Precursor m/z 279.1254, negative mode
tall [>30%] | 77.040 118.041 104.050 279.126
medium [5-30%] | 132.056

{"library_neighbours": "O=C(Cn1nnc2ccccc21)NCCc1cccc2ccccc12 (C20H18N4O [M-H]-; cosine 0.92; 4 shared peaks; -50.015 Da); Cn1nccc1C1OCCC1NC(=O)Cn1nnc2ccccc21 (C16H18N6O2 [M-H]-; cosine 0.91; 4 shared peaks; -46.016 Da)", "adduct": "[M-H]-", "formula": "C16H16N4O", "groups": "amide, benzene ring", "smiles": "c1cccc2c1nnn2CC(=O)NCc1ccc(C)cc1", "instrument": "Bruker timsTOF Pro 2", "collision_energy": "stepped 20/40/60 eV", "ccs": "170.0"}
